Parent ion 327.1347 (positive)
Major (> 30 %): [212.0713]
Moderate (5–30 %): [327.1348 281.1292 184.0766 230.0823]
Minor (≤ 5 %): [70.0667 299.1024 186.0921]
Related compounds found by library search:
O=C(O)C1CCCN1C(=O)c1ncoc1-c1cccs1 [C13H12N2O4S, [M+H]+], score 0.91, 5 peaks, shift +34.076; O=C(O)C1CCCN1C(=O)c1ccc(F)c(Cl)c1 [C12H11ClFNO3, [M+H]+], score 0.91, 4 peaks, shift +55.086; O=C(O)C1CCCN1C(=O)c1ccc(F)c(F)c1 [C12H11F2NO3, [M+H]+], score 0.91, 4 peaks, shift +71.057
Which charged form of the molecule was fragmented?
[M+H]+
Q: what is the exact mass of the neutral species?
326.1267
Give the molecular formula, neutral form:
C18H18N2O4
Which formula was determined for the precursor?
C18H19N2O4+
Equivalents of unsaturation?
11
Predicted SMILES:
O=C(O)C1CCCN1C(=O)c1nc(-c2ccccc2)oc1C1CC1
Which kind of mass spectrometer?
Bruker timsTOF Pro 2
Which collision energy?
20 eV
CCS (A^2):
177.7
